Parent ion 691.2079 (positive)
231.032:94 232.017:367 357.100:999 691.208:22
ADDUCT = [2M+Na]+
FORMULA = C15H18N4O3S
INSTRUMENT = Bruker timsTOF Pro 2
COLLISION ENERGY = stepped 20/40/60 eV
CCS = 265.5
